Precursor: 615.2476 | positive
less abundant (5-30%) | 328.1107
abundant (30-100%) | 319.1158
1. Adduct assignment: [2M+Na]+
2. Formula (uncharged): C16H16N4O2
3. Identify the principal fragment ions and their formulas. 319.1158 C16H16N4NaO2+
4. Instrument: Bruker timsTOF Pro 2
5. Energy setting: 20/40/60 eV combined
6. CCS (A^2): 252.9
